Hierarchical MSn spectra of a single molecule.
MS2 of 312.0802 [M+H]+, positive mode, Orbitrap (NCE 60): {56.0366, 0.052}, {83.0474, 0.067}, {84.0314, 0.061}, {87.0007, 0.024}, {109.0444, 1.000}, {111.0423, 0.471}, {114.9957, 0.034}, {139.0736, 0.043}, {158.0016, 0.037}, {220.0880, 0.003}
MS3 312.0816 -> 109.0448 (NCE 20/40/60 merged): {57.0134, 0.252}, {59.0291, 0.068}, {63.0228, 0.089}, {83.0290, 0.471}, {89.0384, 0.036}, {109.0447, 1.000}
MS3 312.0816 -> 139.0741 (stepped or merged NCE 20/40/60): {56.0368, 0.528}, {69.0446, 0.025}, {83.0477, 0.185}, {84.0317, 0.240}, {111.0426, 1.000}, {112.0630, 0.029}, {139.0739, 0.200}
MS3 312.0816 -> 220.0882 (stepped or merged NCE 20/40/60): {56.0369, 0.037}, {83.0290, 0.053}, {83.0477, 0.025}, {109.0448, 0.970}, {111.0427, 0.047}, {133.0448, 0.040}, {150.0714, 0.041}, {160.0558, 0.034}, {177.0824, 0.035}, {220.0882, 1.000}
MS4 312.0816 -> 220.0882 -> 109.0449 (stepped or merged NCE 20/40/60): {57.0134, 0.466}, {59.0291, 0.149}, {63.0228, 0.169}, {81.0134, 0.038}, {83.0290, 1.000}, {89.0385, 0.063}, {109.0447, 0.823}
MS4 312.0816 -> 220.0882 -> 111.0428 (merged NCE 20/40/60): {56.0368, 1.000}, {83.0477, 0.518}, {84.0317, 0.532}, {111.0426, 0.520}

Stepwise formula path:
C13H15FN3O3S+ -(C6H9N3O3S)-> C7H6F+
C13H15FN3O3S+ -(C7H6FO2S)-> C6H9N3O+
Based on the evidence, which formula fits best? C13H14FN3O3S. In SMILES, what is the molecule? CCOc1ncc(NS(=O)(=O)Cc2ccccc2F)cn1. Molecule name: N-(2-ethoxypyrimidin-5-yl)-1-(2-fluorophenyl)methanesulfonamide.
